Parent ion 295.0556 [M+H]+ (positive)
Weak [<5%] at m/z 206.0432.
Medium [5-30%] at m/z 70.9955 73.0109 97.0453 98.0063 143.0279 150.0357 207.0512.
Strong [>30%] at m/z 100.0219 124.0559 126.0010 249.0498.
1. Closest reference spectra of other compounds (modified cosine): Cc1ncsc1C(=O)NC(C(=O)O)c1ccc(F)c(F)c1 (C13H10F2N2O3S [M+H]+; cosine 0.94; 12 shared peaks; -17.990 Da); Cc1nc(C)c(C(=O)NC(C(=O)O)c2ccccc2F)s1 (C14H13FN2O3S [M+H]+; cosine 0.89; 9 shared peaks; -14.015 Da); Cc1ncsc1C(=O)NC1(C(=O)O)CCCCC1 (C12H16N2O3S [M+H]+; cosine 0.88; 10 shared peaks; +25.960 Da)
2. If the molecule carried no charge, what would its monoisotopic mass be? 294.0474
3. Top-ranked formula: C13H11FN2O3S
4. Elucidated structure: C(=O)(O)C(NC(=O)c1scnc1C)c1ccccc1F
5. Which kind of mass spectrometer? Bruker timsTOF Pro 2
6. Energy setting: 40 eV
7. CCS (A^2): 166.8
